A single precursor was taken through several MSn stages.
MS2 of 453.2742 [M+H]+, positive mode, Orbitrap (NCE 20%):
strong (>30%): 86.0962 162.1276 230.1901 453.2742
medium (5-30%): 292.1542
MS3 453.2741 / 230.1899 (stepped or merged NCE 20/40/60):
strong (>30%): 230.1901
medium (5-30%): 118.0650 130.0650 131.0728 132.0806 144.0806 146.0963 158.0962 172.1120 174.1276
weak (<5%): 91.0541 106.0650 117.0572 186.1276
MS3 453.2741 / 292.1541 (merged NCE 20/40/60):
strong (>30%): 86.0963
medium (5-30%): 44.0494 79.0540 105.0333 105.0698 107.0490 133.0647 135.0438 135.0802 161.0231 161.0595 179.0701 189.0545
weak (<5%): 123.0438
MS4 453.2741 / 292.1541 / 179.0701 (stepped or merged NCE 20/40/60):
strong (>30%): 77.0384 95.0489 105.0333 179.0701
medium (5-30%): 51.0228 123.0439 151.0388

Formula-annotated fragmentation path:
C27H37N2O4+, minus C11H13NO4 gives C16H24N+
C27H37N2O4+, minus C11H15N gives C16H22NO4+, minus C6H11NO gives C10H11O3+
Question: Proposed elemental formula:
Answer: C27H36N2O4
Question: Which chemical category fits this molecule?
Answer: Phenylpiperidines
Question: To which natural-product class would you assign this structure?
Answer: Terpenoids > Diterpenoids > Abietane diterpenoids
Question: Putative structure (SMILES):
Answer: CCOc1cc(CC(=O)NC(CC(C)C)c2ccccc2N2CCCCC2)ccc1C(=O)O
Question: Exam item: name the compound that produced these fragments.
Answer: Repaglinide
